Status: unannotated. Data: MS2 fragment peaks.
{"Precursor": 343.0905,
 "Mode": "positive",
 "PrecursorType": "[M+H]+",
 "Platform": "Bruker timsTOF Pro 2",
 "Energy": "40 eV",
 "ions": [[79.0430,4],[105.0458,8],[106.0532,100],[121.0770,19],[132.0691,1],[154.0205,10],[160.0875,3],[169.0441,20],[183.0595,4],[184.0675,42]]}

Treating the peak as [M+H]+ leaves a neutral of 343.0905 - 1.0073 = 342.0832 Da.
Taking C13H18N4O3S2 from the 105 candidates at 10 ppm (+3.5 ppm error, RDBE 7).
So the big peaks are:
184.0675 C8H12N2OS+, loss of C5H7N2O2S
183.0595 C8H11N2OS+, loss of C5H8N2O2S
169.0441 C7H9N2OS+, loss of C6H10N2O2S
79.0430 C5H5N+, loss of C8H14N3O3S2
Which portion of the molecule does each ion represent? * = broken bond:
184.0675 *Nc1ccc(N=S(C)(C)=O)cc1
183.0595 *Nc1ccc(N=S(C)(C)=O)cc1
Verdict: N-(4-{[dimethyl(oxo)-lambda6-sulfanylidene]amino}phenyl)-1,2-dimethyl-1H-imidazole-4-sulfonamide, formula C13H18N4O3S2, SMILES Cc1nc(S(=O)(=O)Nc2ccc(N=S(C)(C)=O)cc2)cn1C.
